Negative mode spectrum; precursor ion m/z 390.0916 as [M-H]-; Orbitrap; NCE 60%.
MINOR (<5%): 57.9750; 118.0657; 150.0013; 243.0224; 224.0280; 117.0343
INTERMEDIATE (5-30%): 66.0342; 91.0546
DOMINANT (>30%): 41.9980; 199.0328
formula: C21H17N3O3S
smiles: c1ccccc1CC(NC(=O)c1ccc2nc(-n3cccc3)sc2c1)C(=O)O
